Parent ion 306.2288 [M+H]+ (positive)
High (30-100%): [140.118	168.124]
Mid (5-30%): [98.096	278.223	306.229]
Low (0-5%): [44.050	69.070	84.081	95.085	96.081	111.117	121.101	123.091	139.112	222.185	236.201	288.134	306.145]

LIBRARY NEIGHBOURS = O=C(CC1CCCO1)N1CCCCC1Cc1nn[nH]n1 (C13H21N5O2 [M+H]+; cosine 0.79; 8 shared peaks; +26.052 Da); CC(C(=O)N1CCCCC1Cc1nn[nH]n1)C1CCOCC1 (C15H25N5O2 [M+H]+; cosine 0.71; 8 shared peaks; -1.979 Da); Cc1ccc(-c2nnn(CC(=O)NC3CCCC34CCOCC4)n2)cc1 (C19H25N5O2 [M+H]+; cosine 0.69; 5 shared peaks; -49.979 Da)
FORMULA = C16H27N5O
PRECURSOR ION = C16H28N5O+
FRAGMENTS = 168.124 C7H14N5+, 139.112 C9H15O+, 111.117 C8H15+, 98.096 C6H12N+
RDBE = 6
SMILES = CC1CCCCC1CC(=O)N1CCCC(Cc2nn[nH]n2)C1
INSTRUMENT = Orbitrap ID-X
COLLISION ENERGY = 20% (normalized)
